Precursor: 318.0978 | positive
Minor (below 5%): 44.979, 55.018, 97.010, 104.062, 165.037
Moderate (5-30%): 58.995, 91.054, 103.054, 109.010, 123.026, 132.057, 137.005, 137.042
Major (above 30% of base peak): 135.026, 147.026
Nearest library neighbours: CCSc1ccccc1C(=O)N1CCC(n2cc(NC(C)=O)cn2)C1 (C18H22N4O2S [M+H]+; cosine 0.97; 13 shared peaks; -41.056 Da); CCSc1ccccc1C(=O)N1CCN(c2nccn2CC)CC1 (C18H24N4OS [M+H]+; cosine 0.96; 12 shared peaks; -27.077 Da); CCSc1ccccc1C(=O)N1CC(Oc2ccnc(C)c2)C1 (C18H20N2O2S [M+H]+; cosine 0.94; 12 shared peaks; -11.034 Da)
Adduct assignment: [M+H]+
Formula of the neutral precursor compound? C17H19NOS2
Fragmentation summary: 147.026 C9H7S+, 137.042 C8H9S+, 137.005 C7H5OS+, 135.026 C8H7S+, 109.010 C6H5S+
Deduced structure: CCSc1ccccc1C(=O)NCC1(c2ccsc2)CC1
Instrument: Orbitrap ID-X
Which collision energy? NCE 60
